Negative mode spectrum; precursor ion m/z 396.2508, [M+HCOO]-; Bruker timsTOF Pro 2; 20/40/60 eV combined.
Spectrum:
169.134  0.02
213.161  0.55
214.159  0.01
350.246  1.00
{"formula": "C19H33N3O3", "smiles": "CCC(NC(=O)C(C(C)C)N1CC(C)OC(C)C1)c1c(C)noc1C"}
